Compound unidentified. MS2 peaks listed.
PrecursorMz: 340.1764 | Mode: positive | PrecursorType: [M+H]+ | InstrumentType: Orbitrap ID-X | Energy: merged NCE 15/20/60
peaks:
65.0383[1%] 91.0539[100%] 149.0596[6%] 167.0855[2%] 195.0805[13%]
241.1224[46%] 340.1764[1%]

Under [M+H]+, neutral M equals 340.1764 - 1.0073 = 339.1691 Da.
Candidates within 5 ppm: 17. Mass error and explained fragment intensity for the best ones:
C18H21N5O2 -1.2 ppm, 100%
C13H22ClN9 +1.3 ppm, 99%
C9H23FN9O2P -1.5 ppm, 97%
Scoring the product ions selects C18H21N5O2 (mass error -1.2 ppm, RDBE 11).
How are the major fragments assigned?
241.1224 C16H17O2+, loss of C2H5N5
195.0805 C14H11O+, loss of C4H11N5O
149.0596 C9H9O2+, loss of C9H13N5
91.0539 C7H7+, loss of C11H15N5O2; benzyl/tropylium
Substructures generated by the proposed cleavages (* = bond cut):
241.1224 *Cc1ccc(OCc2ccccc2)c(OCC)c1
195.0805 *Cc1ccc(OCc2ccccc2)c(*)c1
91.0539 *Cc1ccccc1
The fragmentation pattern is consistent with CCOc1cc(CNc2nnnn2C)ccc1OCc1ccccc1, formula C18H21N5O2.
